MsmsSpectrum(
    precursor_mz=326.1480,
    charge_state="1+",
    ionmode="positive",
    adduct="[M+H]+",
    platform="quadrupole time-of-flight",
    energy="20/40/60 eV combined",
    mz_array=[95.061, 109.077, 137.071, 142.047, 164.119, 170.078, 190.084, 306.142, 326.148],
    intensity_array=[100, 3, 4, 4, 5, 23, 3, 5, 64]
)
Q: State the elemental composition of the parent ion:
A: C16H19F3N3O+
Q: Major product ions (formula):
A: 306.142 C16H18F2N3O+; 170.078 C9H10F2N+; 164.119 C9H14N3+; 142.047 C7H6F2N+; 95.061 C5H7N2+
Q: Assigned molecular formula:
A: C16H18F3N3O
Q: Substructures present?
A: amide; benzene ring; pyrazole; trifluoromethyl
Q: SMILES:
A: CCN(C(=O)CCc1cnn(C)c1)c1ccc(C(F)(F)F)cc1
